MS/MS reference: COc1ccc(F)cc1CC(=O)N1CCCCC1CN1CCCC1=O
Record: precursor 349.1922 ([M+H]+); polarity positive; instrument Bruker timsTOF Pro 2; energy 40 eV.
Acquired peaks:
tall (over 30%):
139.056, 165.139, 183.150
medium (5 to 30%):
81.070, 98.060, 98.097, 109.045, 154.123, 166.123, 264.140
short (up to 5%):
79.054, 86.060, 111.061
CCS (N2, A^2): 180.4
